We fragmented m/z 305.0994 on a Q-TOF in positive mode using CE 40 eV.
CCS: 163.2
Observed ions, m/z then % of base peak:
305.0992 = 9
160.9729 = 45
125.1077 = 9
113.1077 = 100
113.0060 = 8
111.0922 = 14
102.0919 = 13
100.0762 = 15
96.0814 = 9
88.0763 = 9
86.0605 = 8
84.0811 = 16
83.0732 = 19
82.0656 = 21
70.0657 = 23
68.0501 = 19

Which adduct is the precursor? [M+H]+. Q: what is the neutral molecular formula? C12H20N2O3S2. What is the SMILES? Cc1ccsc1S(=O)(=O)N1CCCN(CCO)CC1. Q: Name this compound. 2-{4-[(3-methylthiophen-2-yl)sulfonyl]-1,4-diazepan-1-yl}ethan-1-ol.
